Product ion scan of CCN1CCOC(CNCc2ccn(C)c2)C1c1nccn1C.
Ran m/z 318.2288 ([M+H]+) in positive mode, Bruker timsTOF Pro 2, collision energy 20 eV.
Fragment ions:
    [318.230, 13] (C17H28N5O+)
    [176.119, 11] (C10H14N3+)
    [143.118, 2] (C7H15N2O+)
    [114.092, 6] (C6H12NO+)
    [94.065, 100] (C6H8N+)
CCS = 176.5
